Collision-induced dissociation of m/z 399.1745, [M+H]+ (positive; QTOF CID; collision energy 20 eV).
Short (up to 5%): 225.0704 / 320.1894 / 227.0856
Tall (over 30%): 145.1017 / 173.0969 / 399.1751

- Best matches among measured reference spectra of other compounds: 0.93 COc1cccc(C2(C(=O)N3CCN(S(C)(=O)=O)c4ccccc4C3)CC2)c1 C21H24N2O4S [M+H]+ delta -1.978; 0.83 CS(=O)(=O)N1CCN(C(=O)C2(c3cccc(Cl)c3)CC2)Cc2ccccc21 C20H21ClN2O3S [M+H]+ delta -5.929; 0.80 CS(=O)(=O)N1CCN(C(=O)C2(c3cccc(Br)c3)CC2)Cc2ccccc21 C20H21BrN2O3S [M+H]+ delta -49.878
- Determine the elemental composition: C22H26N2O3S
- If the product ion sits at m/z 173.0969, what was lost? C10H14N2O2S
- Compute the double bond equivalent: 11
- Annotated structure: Cc1cc(C)cc(C2(C(=O)N3CCN(S(C)(=O)=O)c4ccccc4C3)CC2)c1
- Which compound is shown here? 4-[1-(3,5-dimethylphenyl)cyclopropanecarbonyl]-1-methanesulfonyl-2,3,4,5-tetrahydro-1H-1,4-benzodiazepine
